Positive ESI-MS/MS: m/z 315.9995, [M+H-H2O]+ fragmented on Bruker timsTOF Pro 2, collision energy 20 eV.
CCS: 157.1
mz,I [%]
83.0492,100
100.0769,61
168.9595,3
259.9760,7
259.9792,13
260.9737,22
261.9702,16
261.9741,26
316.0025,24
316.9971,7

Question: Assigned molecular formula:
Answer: C12H16BrNO3S
Question: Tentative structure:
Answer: C(=O)(O)C(C)C(C)NC(=O)CCc1cc(Br)cs1
Question: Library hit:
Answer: 3-[3-(4-bromothiophen-2-yl)propanamido]-2-methylbutanoic acid
